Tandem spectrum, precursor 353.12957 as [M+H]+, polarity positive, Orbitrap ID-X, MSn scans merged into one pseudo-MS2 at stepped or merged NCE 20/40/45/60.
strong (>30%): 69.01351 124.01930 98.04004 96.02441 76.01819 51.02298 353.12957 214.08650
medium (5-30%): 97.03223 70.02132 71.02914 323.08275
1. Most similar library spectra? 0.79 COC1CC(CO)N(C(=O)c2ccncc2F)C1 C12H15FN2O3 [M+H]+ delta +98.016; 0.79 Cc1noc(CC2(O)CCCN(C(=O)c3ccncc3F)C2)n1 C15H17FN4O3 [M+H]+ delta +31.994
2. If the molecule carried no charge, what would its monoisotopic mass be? 352.1223
3. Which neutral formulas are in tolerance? C20H17FN2O3 (-0.1 ppm), C21H21O3P (-1.5 ppm), C7H20Cl2F2N10 (+1.5 ppm), C15H17F5N2O2 (+3.6 ppm), C8H20F3N6O4P (-3.6 ppm); 45 CHNOPSFCl formulas within 5 ppm
4. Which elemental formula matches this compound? C20H17FN2O3
5. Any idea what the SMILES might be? COc1ccc(OC)c(-c2ccc(NC(=O)c3ccncc3F)cc2)c1
6. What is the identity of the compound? Synta66
